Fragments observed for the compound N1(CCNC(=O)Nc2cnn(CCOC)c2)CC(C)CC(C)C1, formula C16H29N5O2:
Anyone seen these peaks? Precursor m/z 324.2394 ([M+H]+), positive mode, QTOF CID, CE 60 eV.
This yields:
|Ion m/z|Int.|Ion|
|---|---|---|
|81.0450|0.20|C4H5N2+|
|86.0601|0.20||
|99.0556|0.45|C4H7N2O+|
|108.0559|0.22|C5H6N3+|
|109.0400|0.27|C5H5N2O+|
|114.1283|0.15|C7H16N+|
|126.0667|0.11|C5H8N3O+|
|135.0670|0.18|C6H7N4+|
|136.0510|0.68|C6H6N3O+|
|140.0826|0.86|C6H10N3O+|
|140.1441|1.00|C9H18N+|
|152.0713|0.28||
|153.0775|0.33|C6H9N4O+|
|165.0778|0.29|C7H9N4O+|
|168.0771|0.16|C7H10N3O2+|
|211.1193|0.70|C9H15N4O2+|
CCS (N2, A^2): 185.8
